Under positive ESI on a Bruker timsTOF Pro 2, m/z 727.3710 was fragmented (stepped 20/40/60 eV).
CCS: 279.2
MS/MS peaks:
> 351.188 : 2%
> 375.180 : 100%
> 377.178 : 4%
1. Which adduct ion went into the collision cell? [2M+Na]+
2. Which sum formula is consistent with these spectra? C20H24N4O2
3. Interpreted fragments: 375.180 C20H24N4NaO2+
